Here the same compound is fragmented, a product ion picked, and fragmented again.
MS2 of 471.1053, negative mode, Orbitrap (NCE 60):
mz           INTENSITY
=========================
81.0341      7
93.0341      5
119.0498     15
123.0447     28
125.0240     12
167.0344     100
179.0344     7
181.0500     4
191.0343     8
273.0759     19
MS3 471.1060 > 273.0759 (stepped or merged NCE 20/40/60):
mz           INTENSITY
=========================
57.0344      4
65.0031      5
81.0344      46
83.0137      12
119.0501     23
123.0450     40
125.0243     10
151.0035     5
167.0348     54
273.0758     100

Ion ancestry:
C21H24ClO10- -(C6H11ClO5)-> C15H13O5-
Precursor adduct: [M+Cl]-. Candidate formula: C21H24O10. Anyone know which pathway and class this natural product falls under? Shikimates and Phenylpropanoids; Flavonoids; Chalcones. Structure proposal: O=C(CCc1ccc(O)cc1)c1c(O)cc(OC2OC(CO)C(O)C(O)C2O)cc1O. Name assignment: Trilobatin.
